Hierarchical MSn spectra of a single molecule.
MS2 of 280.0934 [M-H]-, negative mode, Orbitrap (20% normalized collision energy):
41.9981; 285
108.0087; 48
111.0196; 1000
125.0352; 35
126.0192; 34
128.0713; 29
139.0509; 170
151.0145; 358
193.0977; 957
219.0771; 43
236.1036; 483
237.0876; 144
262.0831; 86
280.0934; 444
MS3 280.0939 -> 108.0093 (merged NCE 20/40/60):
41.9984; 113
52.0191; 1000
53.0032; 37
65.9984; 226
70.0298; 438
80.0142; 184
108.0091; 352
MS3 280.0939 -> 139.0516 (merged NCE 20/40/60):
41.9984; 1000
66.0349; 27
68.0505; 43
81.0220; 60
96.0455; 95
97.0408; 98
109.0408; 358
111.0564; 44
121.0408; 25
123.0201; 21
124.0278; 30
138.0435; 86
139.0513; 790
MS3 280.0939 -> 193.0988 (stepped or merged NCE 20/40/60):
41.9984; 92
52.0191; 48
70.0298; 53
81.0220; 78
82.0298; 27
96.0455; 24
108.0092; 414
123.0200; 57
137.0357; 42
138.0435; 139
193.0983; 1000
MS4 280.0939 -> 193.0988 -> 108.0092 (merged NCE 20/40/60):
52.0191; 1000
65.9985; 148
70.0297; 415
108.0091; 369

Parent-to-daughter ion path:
C12H14N3O5- -(C7H12N2O3)-> C5H2NO2-
formula	C12H15N3O5
smiles	O=C(O)CN(CC1CC1)C(=O)Cn1ccc(=O)[nH]c1=O
